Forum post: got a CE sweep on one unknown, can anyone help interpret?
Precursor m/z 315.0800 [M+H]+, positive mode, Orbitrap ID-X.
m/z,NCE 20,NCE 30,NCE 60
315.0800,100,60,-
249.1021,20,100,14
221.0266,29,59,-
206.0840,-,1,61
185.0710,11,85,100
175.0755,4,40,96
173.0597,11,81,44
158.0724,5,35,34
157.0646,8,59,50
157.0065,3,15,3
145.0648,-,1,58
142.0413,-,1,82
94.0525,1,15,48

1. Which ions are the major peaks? 221.0266 C11H9O3S+, 158.0724 C11H10O+, 157.0646 C11H9O+, 157.0065 C5H5N2O2S+, 145.0648 C10H9O+, 142.0413 C10H6O+, 94.0525 C5H6N2+
2. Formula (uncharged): C16H14N2O3S
3. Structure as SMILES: COc1ccc2cc(S(=O)(=O)Nc3ccccn3)ccc2c1
